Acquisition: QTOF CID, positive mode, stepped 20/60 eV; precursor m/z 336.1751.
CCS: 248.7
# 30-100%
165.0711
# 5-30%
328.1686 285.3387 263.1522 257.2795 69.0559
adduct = [M+H]+
neutral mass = 335.1667
formula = C17H25N3O2S
fragments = 69.0559 C4H7N+
groups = amide; urea; pyrrolidine; thiophene
smiles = C(NC(=O)N1CCCC1C(=O)NC)c1cc2c(s1)CCCCC2
name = N1-({4H,5H,6H,7H,8H-cyclohepta[b]thiophen-2-yl}methyl)-N2-methylpyrrolidine-1,2-dicarboxamide
